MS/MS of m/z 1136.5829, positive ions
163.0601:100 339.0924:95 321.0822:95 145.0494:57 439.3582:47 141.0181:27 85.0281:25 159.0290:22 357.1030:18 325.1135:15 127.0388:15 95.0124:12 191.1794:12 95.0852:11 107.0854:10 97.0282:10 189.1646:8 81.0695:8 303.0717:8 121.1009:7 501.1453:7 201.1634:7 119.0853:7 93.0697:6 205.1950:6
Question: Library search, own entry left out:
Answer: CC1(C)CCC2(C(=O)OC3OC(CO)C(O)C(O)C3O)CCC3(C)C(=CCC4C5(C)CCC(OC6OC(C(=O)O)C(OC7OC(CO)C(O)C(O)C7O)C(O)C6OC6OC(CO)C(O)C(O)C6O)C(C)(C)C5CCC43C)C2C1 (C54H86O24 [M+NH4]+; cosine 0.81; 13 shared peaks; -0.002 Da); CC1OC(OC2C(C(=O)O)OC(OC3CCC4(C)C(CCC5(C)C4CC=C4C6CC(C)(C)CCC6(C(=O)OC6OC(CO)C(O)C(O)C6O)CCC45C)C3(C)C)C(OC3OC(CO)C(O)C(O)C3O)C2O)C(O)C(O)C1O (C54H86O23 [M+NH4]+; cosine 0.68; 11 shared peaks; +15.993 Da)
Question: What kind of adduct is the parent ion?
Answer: [M+NH4]+
Question: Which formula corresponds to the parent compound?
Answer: C54H86O24
Question: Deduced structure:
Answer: CC1(C)CCC2(C(=O)OC3OC(CO)C(O)C(O)C3O)CCC3(C)C(=CCC4C5(C)CCC(OC6OC(C(=O)O)C(OC7OC(CO)C(O)C(O)C7O)C(OC7OC(CO)C(O)C(O)C7O)C6O)C(C)(C)C5CCC43C)C2C1
Question: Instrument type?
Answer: Orbitrap ID-X
Question: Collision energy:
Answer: merged NCE 15/20/60
